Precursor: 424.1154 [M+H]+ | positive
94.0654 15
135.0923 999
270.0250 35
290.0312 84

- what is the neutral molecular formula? C19H17ClF3N5O
- Output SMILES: Cn1ncc2c1CCCC2Nc1cnn(-c2cccc(C(F)(F)F)c2)c(=O)c1Cl
- Which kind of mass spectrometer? Bruker timsTOF Pro 2
- Which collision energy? 40 eV
- CCS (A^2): 201.8
